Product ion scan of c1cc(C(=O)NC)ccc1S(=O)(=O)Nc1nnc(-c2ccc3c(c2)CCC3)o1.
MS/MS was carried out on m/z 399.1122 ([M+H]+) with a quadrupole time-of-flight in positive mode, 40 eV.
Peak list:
mass=103.018 h=50, mass=106.065 h=23, mass=134.060 h=68, mass=145.065 h=16, mass=158.084 h=27, mass=200.082 h=41, mass=201.090 h=100, mass=261.103 h=13
